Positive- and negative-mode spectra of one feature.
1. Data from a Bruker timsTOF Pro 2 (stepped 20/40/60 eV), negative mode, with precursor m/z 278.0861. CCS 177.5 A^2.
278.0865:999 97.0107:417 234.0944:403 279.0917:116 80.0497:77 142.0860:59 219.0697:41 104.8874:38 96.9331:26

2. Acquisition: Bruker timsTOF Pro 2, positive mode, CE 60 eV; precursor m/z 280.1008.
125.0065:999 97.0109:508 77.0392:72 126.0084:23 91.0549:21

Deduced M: 279.0934 from 278.0861 as [M-H]-, 279.0935 from 280.1008 as [M+H]+.
formula: C14H17NO3S
fragments: from the [M-H]- precursor, 234.0944 C13H16NOS-; 219.0697 C12H13NOS-; 142.0860 C7H12NO2-; 97.0107 C5H5S-; 80.0497 C5H6N-
smiles: Cc1cscc1C(=O)N1CCC2(CC1)CC2C(=O)O
